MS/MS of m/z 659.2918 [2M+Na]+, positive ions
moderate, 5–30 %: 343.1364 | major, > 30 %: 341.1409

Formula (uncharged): C16H22N4OS. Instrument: Bruker timsTOF Pro 2. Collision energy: 40 eV. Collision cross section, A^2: 255.5.
